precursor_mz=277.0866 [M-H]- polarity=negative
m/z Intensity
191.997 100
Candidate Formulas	C10H15F5O3 (-0.9 ppm), C18H14O3 (-1.5 ppm), C13H15ClN4O (+1.6 ppm), C11H20ClN2O2P (-4.4 ppm); 18 CHNOPSFCl formulas within 5 ppm
Formula	C13H15ClN4O
Fragments	191.997 C8H3ClN3O-
Smiles	CN(CC1CC1)C(=O)Nc1ccc(Cl)c2cn[nH]c12
Instrument	Orbitrap ID-X
Collision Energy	15% (normalized)
